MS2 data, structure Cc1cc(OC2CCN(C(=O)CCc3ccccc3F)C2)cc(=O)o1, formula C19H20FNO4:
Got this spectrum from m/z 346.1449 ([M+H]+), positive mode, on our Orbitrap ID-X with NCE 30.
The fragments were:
70.065=100,
123.060=2,
127.038=14,
220.113=22
